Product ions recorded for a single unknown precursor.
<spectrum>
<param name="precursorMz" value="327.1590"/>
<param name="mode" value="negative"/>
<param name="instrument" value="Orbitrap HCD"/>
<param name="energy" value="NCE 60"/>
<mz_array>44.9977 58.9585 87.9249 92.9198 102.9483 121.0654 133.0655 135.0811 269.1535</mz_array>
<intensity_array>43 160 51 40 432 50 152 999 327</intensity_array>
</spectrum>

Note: [M-H]- assumed; M = 327.1590 + 1.0073 = 328.1663 Da.
How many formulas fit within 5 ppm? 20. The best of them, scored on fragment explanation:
C14H25N4O3P -0.5 ppm, 70%
C20H24O4 -3.6 ppm, 70%
C16H20N6O2 +4.6 ppm, 70%
Tie-break: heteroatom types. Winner C20H24O4 (-3.6 ppm, RDBE 9); runner-up C16H20N6O2 needs more element kinds.
Reading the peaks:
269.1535 C18H21O2-, loss of C2H2O2
135.0811 C9H11O-, loss of C11H12O3
133.0655 C9H9O-, loss of C11H14O3
121.0654 C8H9O-, loss of C12H14O3
44.9977 CHO2-, loss of C19H22O2
Substructures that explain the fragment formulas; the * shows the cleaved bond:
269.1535 *Oc1cc(C)c(Cc2ccc(O)c(C(C)C)c2)c(C)c1
135.0811 *c1ccc(O)c(C(C)C)c1
133.0655 *c1ccc(O)c(C(C)C)c1
The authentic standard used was Sobetirome, C20H24O4, SMILES Cc1cc(OCC(=O)O)cc(C)c1Cc1ccc(O)c(C(C)C)c1.
What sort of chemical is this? Benzenoids > Benzene and substituted derivatives > Diphenylmethanes
